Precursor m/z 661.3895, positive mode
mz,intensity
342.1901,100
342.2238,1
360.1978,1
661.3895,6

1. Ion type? [2M+Na]+
2. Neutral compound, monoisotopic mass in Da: 319.2008
3. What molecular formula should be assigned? C16H25N5O2
4. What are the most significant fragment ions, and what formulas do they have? 342.1901 C16H25N5NaO2+
5. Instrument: Bruker timsTOF Pro 2
6. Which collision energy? 20 eV
7. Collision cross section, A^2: 268.9
